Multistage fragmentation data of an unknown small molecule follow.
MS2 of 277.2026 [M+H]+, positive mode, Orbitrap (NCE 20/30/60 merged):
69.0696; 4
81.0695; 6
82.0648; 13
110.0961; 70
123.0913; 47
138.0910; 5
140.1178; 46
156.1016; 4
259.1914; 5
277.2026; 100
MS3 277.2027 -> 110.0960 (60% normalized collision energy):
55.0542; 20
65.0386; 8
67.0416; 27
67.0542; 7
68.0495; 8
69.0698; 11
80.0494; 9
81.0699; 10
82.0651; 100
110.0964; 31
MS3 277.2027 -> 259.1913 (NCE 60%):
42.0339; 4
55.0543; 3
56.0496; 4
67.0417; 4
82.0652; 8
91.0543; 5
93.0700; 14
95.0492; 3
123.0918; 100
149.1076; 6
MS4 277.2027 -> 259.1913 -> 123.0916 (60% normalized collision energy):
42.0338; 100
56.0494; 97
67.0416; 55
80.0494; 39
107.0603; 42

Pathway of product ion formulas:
C15H25N4O+ -(C8H13N3O)-> C7H12N+
C15H25N4O+ -(H2O)-> C15H23N4+ -(C8H12N2)-> C7H11N2+
{"formula": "C15H24N4O", "smiles": "Cc1cc(CCNC(=O)C23CCCC2NCC3)nn1C", "name": "rac-(3aR,6aS)-N-[2-(1,5-dimethyl-1H-pyrazol-3-yl)ethyl]-octahydrocyclopenta[b]pyrrole-3a-carboxamide"}
